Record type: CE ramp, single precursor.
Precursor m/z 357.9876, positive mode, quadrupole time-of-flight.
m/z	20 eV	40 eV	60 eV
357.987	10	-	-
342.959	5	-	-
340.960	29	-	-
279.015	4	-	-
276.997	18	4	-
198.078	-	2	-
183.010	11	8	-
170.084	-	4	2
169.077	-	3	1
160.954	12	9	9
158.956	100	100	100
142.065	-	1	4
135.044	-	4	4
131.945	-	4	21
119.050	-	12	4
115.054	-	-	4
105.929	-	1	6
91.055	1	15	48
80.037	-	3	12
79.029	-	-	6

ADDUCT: [M+H]+
FRAGMENTS: 340.960 C12H10BrN2O3S+, 183.010 C8H7O3S+, 158.956 C4H4BrN2+, 119.050 C8H7O+, 91.055 C7H7+, 80.037 C4H4N2+
FORMULA: C12H12BrN3O3S
SMILES: O=S(=O)(NCc1[nH]ncc1Br)c1cccc2c1OCC2
NAME: N-[(4-bromo-1H-pyrazol-5-yl)methyl]-2,3-dihydro-1-benzofuran-7-sulfonamide
